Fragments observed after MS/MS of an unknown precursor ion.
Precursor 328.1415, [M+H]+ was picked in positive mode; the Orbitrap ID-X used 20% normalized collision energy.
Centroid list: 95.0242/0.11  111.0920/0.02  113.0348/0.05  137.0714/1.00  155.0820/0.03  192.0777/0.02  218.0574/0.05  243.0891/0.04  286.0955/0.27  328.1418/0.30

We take [M+H]+, so the intact neutral weighs 328.1415 - 1.0073 = 327.1342 Da.
With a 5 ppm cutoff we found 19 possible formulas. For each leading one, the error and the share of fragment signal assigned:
C13H18FN5O4 -0.2 ppm, 97%
C14H22N3O4P -1.7 ppm, 95%
C15H22ClN3O3 -2.3 ppm, 95%
C16H17N5O3 +3.3 ppm, 100%
Fragments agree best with C16H17N5O3, which has 11 rings plus double bonds and a +3.3 ppm error.
Product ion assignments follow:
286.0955 C13H12N5O3+, loss of propene (C3H6)
218.0574 C10H8N3O3+, loss of C6H10N2
137.0714 C7H9N2O+, loss of C9H9N3O2
95.0242 C4H3N2O+, loss of C12H15N3O2
Here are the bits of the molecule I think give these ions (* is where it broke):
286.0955 *n1nccc1C(=O)Nc1nnc(-c2cccc(OC)c2)o1
218.0574 *C(=O)Nc1nnc(-c2cccc(OC)c2)o1
137.0714 *C(=O)c1ccnn1C(C)C
95.0242 *C(=O)c1ccnn1*
It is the C16H17N5O3 compound drawn as COc1cccc(-c2nnc(NC(=O)c3ccnn3C(C)C)o2)c1.
